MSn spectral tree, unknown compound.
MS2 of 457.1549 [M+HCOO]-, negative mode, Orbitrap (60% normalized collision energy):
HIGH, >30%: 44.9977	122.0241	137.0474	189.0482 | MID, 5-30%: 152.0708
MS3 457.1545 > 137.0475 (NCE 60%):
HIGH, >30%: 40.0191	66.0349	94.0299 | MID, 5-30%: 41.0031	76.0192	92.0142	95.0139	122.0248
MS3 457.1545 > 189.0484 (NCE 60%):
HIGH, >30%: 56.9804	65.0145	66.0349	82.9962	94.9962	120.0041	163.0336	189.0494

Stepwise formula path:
C22H25N4O5S- -(C12H16N2O5)-> C10H9N2S-
What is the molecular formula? C21H24N4O3S. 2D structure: COc1cccc(NC(=O)NCCn2nc(-c3ccsc3)cc2C2CC2)c1OC.
